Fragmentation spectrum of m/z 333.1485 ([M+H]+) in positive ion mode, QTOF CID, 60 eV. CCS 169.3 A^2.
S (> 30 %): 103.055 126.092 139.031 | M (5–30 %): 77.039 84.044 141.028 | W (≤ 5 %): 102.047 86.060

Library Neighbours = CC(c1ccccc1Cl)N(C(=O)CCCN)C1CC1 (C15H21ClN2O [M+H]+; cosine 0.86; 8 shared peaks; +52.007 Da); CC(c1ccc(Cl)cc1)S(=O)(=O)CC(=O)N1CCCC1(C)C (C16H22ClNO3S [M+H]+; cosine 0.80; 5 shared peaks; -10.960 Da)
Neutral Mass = 332.1404
Formula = C17H21ClN4O
Fragments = 139.031 C8H8Cl+, 126.092 C7H12NO+, 103.055 C8H7+
Smiles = CC(c1ccc(Cl)cc1)N(C(=O)CCCn1cncn1)C1CC1
Name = N-[1-(4-chlorophenyl)ethyl]-N-cyclopropyl-4-(1H-1,2,4-triazol-1-yl)butanamide
